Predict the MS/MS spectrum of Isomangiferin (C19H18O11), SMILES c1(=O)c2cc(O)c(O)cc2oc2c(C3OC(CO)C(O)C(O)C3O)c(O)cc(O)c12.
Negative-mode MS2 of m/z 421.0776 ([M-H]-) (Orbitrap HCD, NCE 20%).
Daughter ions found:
421.076, 999 C19H17O11-; 403.065, 34 C19H15O10-; 361.054, 31 C17H13O9-; 343.044, 23 C17H11O8-; 331.044, 693 C16H11O8-; 301.034, 968 C15H9O7-
